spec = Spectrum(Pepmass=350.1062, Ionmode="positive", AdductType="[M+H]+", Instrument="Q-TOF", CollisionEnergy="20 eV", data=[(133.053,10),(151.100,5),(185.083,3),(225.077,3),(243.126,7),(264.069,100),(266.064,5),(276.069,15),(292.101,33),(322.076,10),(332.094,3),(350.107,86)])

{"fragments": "292.101 C15H18NO3S+; 276.069 C14H14NO3S+; 264.069 C13H14NO3S+", "formula": "C17H19NO5S", "groups": "amide, sulfone, benzene ring", "smiles": "CCOCC(=O)Nc1ccc(Oc2ccc(S(C)(=O)=O)cc2)cc1"}
